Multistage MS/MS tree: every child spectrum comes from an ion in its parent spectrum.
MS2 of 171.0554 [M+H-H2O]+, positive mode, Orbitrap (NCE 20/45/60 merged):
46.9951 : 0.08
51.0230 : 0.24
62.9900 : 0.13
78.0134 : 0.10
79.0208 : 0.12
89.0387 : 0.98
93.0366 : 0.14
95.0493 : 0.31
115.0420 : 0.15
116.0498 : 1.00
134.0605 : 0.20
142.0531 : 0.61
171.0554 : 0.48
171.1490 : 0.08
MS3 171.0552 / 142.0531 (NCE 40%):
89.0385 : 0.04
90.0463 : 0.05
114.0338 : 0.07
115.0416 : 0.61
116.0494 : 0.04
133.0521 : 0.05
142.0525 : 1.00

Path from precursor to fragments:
C10H7N2O+, minus CHO gives C9H6N2+
Molecular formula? C10H8N2O2. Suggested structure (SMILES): c1ccc(-n2ccc(C(=O)O)n2)cc1. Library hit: 1-phenyl-1H-pyrazole-3-carboxylic acid.
